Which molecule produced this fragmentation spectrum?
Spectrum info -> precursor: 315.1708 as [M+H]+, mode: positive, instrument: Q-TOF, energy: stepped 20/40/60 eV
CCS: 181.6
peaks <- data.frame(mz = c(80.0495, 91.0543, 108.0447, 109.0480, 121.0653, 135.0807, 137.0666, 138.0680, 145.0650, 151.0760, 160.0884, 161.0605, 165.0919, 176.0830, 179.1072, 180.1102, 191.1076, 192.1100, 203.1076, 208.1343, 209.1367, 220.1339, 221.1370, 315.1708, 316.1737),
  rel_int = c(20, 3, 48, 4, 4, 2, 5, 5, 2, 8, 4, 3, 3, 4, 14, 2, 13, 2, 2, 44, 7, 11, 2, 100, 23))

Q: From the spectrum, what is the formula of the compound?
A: C18H22N2O3
Q: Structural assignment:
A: COc1cc(OC)cc(C2CCN(Cc3ncccc3O)C2)c1
